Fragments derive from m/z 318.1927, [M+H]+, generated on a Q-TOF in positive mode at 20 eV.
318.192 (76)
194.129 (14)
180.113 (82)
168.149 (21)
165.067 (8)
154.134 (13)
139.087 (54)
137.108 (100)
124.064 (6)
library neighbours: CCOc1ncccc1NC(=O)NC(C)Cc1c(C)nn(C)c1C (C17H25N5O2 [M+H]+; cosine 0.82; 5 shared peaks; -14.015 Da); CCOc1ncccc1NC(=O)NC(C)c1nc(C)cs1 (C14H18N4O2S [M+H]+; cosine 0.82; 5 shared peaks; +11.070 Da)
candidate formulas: C16H23N5O2 (+0.8 ppm), C13H24FN5O3 (-2.8 ppm), C14H22F3N5 (+8.5 ppm); 15 CHNOPSFCl formulas within 10 ppm
formula: C16H23N5O2
fragments: 180.113 C9H14N3O+; 139.087 C7H11N2O+; 137.108 C8H13N2+
name: 1-(2-methoxy-5-methylpyridin-3-yl)-3-[2-(1,3,5-trimethyl-1H-pyrazol-4-yl)ethyl]urea
smiles: COc1ncc(C)cc1NC(=O)NCCc1c(C)nn(C)c1C
